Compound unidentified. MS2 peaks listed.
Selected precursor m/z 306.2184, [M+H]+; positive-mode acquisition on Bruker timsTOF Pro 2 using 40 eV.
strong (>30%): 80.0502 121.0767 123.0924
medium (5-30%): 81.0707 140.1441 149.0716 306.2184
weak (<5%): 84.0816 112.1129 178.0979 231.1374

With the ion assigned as [M+H]+, the free molecule has mass 306.2184 - 1.0073 = 305.2111.
10 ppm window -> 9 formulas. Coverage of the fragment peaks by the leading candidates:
C10H27N9S +0.4 ppm, 50%
C17H27N3O2 +2.6 ppm, 100%
C10H24FN9O +7.7 ppm, 51%
Fragment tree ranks C17H27N3O2 first (+2.6 ppm, RDBE 6).
Working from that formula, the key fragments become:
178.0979 C9H12N3O+, loss of C8H16O
149.0716 C8H9N2O+, loss of C9H19NO
140.1441 C9H18N+, loss of C8H10N2O2
123.0924 C7H11N2+, loss of C10H17NO2
121.0767 C7H9N2+, loss of C10H19NO2
81.0707 C6H9+, loss of C11H19N3O2
80.0502 C5H6N+, loss of C12H22N2O2
Structural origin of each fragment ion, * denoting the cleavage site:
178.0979 *CN(*)C(=O)c1nc(C)c(C)nc1C
149.0716 *C(=O)c1nc(C)c(C)nc1C
140.1441 *CC1(CC(C)C)CCCN1*
123.0924 *c1nc(C)c(C)nc1C
Note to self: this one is Cc1nc(C)c(C(=O)N2CCCC2(CO)CC(C)C)nc1C, C17H27N3O2.
